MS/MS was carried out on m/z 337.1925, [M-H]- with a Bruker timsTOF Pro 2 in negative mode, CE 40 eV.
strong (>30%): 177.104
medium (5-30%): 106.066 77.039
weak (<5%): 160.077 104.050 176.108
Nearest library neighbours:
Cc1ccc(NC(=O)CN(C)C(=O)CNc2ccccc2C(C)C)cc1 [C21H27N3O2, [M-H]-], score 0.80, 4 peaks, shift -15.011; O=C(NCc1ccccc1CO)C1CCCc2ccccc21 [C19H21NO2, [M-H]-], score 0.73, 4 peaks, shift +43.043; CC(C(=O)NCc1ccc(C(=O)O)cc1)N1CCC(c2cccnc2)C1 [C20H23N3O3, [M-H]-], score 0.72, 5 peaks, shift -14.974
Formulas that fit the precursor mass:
C21H26N2O2 (+1.0 ppm), C11H24F2N8O2 (+2.2 ppm), C18H30ClF3 (+2.8 ppm), C19H25F3N2 (+8.3 ppm); 30 CHNOPSFCl formulas within 10 ppm
Formula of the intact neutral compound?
C21H26N2O2
Enter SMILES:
CCc1ccc(CCC(=O)NC(C)C(=O)NCc2ccccc2)cc1
